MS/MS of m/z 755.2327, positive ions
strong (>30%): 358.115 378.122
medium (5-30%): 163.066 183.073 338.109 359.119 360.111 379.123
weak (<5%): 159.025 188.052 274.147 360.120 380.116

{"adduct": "[2M+H]+", "formula": "C14H18F3N5O2S", "smiles": "O=S(=O)(NCC1CCc2nc(C(F)(F)F)cn2C1)c1cn(C)c(C)n1", "instrument": "Bruker timsTOF Pro 2", "collision_energy": "60 eV", "ccs": "248.5"}
